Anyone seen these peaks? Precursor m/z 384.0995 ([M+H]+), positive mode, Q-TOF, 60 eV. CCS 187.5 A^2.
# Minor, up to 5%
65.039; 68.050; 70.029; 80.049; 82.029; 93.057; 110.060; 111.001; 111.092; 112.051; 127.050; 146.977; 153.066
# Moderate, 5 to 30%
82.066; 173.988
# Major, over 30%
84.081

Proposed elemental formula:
C16H19Cl2N5O2
Which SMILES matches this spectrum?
Cc1cc(Cl)c(NC(=O)N2CCCC(n3cc(CO)nn3)C2)cc1Cl
